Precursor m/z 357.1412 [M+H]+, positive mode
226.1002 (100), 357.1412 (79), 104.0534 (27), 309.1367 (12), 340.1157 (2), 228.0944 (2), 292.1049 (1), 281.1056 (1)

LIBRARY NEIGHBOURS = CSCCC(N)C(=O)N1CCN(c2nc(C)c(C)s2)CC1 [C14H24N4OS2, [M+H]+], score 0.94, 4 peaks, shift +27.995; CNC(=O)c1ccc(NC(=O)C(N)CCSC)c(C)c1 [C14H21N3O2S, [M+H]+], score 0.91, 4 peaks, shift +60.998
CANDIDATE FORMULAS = C17H25ClN2O2S (+3.9 ppm), C13H15F3N8O (+5.1 ppm), C14H21ClN6O3 (-6.9 ppm), C10H22FN6O5P (-9.6 ppm); 80 CHNOPSFCl formulas within 10 ppm
FORMULA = C17H25ClN2O2S
PRECURSOR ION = C17H26ClN2O2S+
FRAGMENTS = 309.1367 C16H22ClN2O2+, 226.1002 C12H17ClNO+, 104.0534 C4H10NS+
NEUTRAL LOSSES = CH4S (methanethiol) to 309.1367
RDBE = 6
SMILES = c1(Cl)ccccc1OCC1CCCN(C(=O)C(N)CCSC)C1
INSTRUMENT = Bruker timsTOF Pro 2
COLLISION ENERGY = 20 eV
CCS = 178.9
